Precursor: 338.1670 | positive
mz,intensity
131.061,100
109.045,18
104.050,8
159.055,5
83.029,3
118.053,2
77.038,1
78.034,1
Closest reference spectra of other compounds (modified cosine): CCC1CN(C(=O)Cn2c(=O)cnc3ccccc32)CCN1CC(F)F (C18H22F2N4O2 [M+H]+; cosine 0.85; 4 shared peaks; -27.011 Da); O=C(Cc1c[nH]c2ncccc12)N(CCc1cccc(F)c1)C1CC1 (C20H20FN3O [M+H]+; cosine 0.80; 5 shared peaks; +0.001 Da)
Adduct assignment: [M+H]+
Candidate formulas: C20H20FN3O (+2.0 ppm), C14H22F3N3O3 (-4.8 ppm), C15H20F5N3 (+5.9 ppm); 37 CHNOPSFCl formulas within 10 ppm
Predicted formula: C20H20FN3O
Assign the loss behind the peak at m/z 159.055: C11H14FN
Can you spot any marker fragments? 109.045 = fluorobenzyl
Which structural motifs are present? amide, benzene ring, pyridine, aryl fluoride
Molecular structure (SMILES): O=C(Cc1c[nH]c2ncccc12)N(Cc1ccc(F)cc1)CC1CC1
Putative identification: N-(cyclopropylmethyl)-N-[(4-fluorophenyl)methyl]-2-{1H-pyrrolo[2,3-b]pyridin-3-yl}acetamide
Instrument: Bruker timsTOF Pro 2
Which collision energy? 60 eV
CCS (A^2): 185.3
